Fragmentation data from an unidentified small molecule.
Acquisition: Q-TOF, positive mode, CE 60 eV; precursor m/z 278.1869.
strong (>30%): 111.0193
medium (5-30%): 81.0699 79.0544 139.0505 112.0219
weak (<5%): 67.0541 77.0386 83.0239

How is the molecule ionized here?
[M+H]+
Which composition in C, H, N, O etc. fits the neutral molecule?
C15H23N3O2
Please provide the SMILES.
CCOc1cc(C(=O)N2CCCC23CCCCC3)n[nH]1
